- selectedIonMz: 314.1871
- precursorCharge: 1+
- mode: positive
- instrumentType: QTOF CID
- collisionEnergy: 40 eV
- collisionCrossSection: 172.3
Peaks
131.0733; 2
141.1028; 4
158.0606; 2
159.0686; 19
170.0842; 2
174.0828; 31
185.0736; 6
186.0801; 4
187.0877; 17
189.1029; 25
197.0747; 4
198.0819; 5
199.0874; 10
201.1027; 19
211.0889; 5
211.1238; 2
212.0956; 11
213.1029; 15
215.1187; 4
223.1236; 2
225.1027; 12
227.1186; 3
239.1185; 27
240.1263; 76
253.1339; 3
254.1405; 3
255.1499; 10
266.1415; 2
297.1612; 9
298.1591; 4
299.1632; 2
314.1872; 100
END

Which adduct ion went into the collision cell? [M+H]+
Looking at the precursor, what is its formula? C18H24N3O2+
Determine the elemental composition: C18H23N3O2
Groups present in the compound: amide; methoxy; aniline nitrogen; benzene ring; pyridine; piperidine
Structure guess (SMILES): COc1cccc2c(N3CCCC(CC(N)=O)C3)c(C)cnc12
What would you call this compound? 2-[1-(8-methoxy-3-methylquinolin-4-yl)piperidin-3-yl]acetamide
